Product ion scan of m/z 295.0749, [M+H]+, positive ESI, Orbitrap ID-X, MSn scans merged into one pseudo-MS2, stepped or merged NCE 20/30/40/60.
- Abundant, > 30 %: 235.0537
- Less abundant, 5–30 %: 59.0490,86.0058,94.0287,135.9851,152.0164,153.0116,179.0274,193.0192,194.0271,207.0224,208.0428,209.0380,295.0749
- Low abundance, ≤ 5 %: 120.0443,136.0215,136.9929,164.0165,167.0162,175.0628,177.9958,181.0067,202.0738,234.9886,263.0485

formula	C13H14N2O4S
smiles	COC(C)C(=O)Nc1nc2cc3c(cc2s1)OCCO3
